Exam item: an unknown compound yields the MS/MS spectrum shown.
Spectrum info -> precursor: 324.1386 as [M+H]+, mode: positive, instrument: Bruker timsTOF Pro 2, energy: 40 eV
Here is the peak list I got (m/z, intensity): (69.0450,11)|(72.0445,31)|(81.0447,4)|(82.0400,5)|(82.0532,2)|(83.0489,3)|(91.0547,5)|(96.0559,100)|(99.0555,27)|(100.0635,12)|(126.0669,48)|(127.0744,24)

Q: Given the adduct [M+H]+, what is the neutral mass? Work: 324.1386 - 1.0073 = 323.1313 Da.
42 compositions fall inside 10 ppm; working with C15H21N3O3S (+3.0 ppm; RDBE 7).
Here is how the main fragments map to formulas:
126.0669 C5H8N3O+, loss of C10H14O2S
96.0559 C4H6N3+, loss of C11H16O3S
82.0400 C3H4N3+, loss of C12H18O3S
81.0447 C4H5N2+, loss of C11H17NO3S
69.0450 C3H5N2+, loss of C12H17NO3S
Solution: 2-tert-butyl-N-[1-(2-hydroxyethyl)-1H-pyrazol-4-yl]benzene-1-sulfonamide (C15H21N3O3S), SMILES CC(C)(C)c1ccccc1S(=O)(=O)Nc1cnn(CCO)c1.
